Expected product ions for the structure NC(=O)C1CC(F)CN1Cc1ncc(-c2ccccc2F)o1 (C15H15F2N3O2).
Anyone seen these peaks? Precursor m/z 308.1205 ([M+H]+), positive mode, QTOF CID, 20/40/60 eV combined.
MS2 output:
# Small, ≤ 5 %
75.0230 [C6H3+] 95.0293 [C6H4F+] 68.0494 [C4H6N+]
# Medium, 5–30 %
88.0558 [C4H7FN+] 101.0387 263.0995 [C14H13F2N2O+] 123.0244 308.1211 [C15H16F2N3O2+] 145.0775 [C6H10FN2O+]
# Large, > 30 %
121.0451 176.0510 [C10H7FNO+]
Collision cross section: 168.2
